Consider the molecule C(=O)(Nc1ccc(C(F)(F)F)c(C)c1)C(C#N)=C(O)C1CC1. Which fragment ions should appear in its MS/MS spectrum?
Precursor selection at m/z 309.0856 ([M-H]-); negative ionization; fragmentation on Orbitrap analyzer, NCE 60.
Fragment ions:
```text
(65.9980 28%) = C3NO-
(67.0185 8%)
(108.0450 100%) = C6H6NO-
(134.0407 90%) = C8H5FN-
(154.0467 15%) = C8H6F2N-
(174.0526 6%) = C8H7F3N-
```
